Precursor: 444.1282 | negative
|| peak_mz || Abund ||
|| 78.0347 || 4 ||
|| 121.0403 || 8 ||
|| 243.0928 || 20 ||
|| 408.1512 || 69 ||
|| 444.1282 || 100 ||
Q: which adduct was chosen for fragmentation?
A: [M+Cl]-
Q: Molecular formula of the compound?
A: C23H21F2N3O2
Q: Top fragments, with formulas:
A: 408.1512 C23H20F2N3O2-; 121.0403 C6H5N2O-; 78.0347 C5H4N-
Q: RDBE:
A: 14
Q: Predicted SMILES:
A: Cc1cc(CNC(=O)c2cncc(C(=O)NCc3ccc(F)c(C)c3)c2)ccc1F
Q: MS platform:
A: Orbitrap ID-X, MSn scans merged into one pseudo-MS2
Q: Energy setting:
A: NCE 20/30/40/60 merged
